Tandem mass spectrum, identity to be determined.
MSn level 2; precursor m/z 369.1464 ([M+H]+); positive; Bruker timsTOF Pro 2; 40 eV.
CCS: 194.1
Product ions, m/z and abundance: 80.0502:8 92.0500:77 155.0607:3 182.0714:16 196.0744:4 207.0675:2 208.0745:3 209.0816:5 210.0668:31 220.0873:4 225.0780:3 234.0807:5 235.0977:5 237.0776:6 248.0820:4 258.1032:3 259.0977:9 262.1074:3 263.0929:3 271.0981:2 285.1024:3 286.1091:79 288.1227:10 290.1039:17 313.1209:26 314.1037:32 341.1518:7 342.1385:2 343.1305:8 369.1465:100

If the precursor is [M+H]+, then M = 369.1464 - 1.0073 = 368.1391 Da.
Mass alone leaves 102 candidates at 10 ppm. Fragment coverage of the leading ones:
C10H21FN8O4S +0.2 ppm, 86%
C11H25N6O4PS -1.2 ppm, 93%
C21H16N6O +1.5 ppm, 96%
C19H21N4O2P -3.0 ppm, 85%
C13H20N8O3S +3.3 ppm, 88%
Looks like C21H16N6O is the answer: fragments fit, +1.5 ppm, RDBE 17.
Identify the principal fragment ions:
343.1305 C19H15N6O+, loss of acetylene (C2H2)
314.1037 C18H12N5O+, loss of C3H5N
313.1209 C18H13N6+, loss of C3H4O
290.1039 C16H12N5O+, loss of C5H5N
288.1227 C17H14N5+, loss of C4H3NO
286.1091 C17H12N5+, loss of C4H5NO
92.0500 C6H6N+, loss of C15H11N5O
Possible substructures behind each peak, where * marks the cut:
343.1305 *CNC(=O)c1cc(-c2cccnc2)nc2c1cnn2Cc1cccnc1
314.1037 *C(=O)c1cc(-c2cccnc2)nc2c1cnn2Cc1cccnc1
288.1227 *c1cc(-c2cccnc2)nc2c1cnn2Cc1cccnc1
286.1091 *c1cc(-c2cccnc2)nc2c1cnn2Cc1cccnc1
Conclusion: N-(prop-2-yn-1-yl)-6-(pyridin-3-yl)-1-[(pyridin-3-yl)methyl]-1H-pyrazolo[3,4-b]pyridine-4-carboxamide, C21H16N6O, C#CCNC(=O)c1cc(-c2cccnc2)nc2c1cnn2Cc1cccnc1.
